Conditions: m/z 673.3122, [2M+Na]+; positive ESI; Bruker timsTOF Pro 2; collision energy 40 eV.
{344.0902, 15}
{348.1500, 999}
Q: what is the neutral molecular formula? C16H21F2N3O2
Precursor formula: C32H42F4N6NaO4+
